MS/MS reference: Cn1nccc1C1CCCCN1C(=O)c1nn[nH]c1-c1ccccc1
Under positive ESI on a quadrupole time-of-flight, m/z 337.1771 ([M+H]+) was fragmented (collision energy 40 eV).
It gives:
m/z 172.0514, ab 1000
m/z 149.1080, ab 555
m/z 84.0817, ab 450
m/z 95.0612, ab 338
m/z 83.0614, ab 265
m/z 121.0766, ab 246
m/z 192.1138, ab 181
m/z 118.0657, ab 145
m/z 91.0549, ab 144
m/z 116.0500, ab 115
m/z 122.0841, ab 96
m/z 94.0657, ab 88
m/z 104.0499, ab 75
m/z 133.0765, ab 63
m/z 166.1344, ab 60
m/z 109.0766, ab 59
m/z 145.0770, ab 58
m/z 130.0660, ab 57
m/z 89.0395, ab 52
m/z 108.0816, ab 52
CCS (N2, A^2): 181.9
